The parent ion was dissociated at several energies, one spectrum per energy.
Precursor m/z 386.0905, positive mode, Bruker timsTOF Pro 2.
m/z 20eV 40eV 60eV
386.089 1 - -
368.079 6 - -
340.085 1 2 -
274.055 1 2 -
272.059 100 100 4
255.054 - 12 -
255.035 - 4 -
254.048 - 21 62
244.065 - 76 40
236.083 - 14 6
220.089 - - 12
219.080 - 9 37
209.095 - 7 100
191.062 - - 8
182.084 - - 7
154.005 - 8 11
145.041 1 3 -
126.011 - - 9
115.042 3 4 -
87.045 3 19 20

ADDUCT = [M+H]+
FRAGMENTS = 272.059 C14H11ClN3O+; 254.048 C14H9ClN3+; 244.065 C13H11ClN3+; 236.083 C14H10N3O+; 154.005 C7H5ClNO+; 87.045 C4H7O2+
FORMULA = C19H16ClN3O4
SMILES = c1cccc2nc(-c3ccc(Cl)cc3NC(=O)CCCC(=O)O)c(O)nc12
